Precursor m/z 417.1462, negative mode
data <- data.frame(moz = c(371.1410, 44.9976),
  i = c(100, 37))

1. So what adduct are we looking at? [M+HCOO]-
2. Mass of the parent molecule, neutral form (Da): 372.1485
3. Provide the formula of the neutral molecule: C20H21FN2O4
4. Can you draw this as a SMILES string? c1c(OC)cc(C(=O)NCC2CC(=O)N(c3ccc(F)cc3)C2)cc1OC
5. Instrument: Orbitrap ID-X
6. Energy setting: NCE 20%
